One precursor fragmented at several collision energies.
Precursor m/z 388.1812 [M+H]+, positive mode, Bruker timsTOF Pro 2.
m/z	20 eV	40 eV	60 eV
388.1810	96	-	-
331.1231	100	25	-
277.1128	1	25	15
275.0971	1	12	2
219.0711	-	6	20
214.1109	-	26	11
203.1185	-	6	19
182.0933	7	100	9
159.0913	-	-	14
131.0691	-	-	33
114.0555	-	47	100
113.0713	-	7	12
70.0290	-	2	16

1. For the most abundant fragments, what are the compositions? 331.1231 C16H19N4O2S+; 277.1128 C13H17N4OS+; 275.0971 C13H15N4OS+; 219.0711 C10H11N4S+; 214.1109 C8H16N5S+; 70.0290 C3H4NO+
2. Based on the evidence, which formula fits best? C19H25N5O2S
3. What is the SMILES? Cc1ccccc1-n1c(SC(C)C(=O)NC2CC2)nnc1N1CCOCC1
